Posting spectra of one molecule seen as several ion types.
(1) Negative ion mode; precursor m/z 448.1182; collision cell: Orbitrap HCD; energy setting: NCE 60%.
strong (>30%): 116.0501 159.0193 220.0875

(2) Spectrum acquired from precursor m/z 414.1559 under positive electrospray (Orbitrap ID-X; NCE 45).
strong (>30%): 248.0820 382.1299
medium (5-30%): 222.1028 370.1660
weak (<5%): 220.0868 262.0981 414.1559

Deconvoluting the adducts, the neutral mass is 413.1488 from 448.1182 as [M+Cl]-, 413.1486 from 414.1559 as [M+H]+.
Which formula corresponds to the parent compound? C23H19N5O3
Assign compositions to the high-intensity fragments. from the [M+Cl]- precursor, 220.0875 C14H10N3-; 159.0193 C8H3N2O2-
Output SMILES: COC(=O)Nc1ccc(NC(=O)c2cn(-c3ccccc3)nc2-c2cccnc2)cc1
